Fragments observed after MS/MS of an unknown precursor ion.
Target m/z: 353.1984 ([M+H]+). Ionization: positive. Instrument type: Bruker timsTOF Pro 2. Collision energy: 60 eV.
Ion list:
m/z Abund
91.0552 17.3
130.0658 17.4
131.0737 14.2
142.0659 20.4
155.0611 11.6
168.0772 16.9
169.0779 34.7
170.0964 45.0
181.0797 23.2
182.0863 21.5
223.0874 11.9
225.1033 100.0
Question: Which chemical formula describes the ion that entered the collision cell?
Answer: C20H25N4O2+
Question: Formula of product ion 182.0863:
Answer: C12H10N2+
Question: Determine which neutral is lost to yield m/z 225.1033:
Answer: C6H12N2O
Question: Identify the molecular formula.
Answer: C20H24N4O2
Question: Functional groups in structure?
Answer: amide, benzene ring, piperidine, pyrazole
Question: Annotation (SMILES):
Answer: Cc1ccccc1-n1nc(C(=O)N2CCC(C(N)=O)CC2)c2c1CCC2
Question: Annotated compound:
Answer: 1-[1-(2-methylphenyl)-1H,4H,5H,6H-cyclopenta[c]pyrazole-3-carbonyl]piperidine-4-carboxamide
